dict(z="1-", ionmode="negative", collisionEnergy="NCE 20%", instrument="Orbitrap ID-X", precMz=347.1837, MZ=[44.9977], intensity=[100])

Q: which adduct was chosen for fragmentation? [M+HCOO]-. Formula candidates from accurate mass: C15H22N6O (0.0 ppm), C17H25F3O (-0.8 ppm), C12H23FN6O2 (-3.8 ppm); 9 CHNOPSFCl formulas within 5 ppm. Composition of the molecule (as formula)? C15H22N6O. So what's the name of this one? (1-{1-[2-(propan-2-yl)pyrimidin-4-yl]piperidin-3-yl}-1H-1,2,3-triazol-4-yl)methanol. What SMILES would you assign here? CC(C)c1nccc(N2CCCC(n3cc(CO)nn3)C2)n1.
